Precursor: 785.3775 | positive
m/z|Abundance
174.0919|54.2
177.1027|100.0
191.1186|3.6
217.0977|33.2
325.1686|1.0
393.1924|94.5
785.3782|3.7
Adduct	[2M+H]+
Formula	C22H24N4O3
Precursor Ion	C44H49N8O6+
Fragments	393.1924 C22H25N4O3+, 177.1027 C10H13N2O+, 174.0919 C11H12NO+
Smiles	COc1ccc2[nH]cc(CCNC(=O)Nc3ccc(NC(=O)C4CC4)cc3)c2c1
Name	N-[4-({[2-(5-methoxy-1H-indol-3-yl)ethyl]carbamoyl}amino)phenyl]cyclopropanecarboxamide
Instrument	Bruker timsTOF Pro 2
Collision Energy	20/40/60 eV combined
Ccs	275.1
